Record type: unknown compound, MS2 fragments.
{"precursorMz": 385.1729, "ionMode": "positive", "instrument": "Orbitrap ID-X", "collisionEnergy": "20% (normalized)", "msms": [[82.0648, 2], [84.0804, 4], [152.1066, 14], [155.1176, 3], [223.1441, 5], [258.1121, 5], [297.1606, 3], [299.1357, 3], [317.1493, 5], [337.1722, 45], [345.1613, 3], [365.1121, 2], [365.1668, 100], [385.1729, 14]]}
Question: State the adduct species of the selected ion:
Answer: [M+H]+
Question: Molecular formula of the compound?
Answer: C19H23F3N2O3
Question: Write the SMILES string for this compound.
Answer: CC(Oc1ccccc1C(F)(F)F)C(=O)N1CCC(NC(=O)C2CC2)CC1
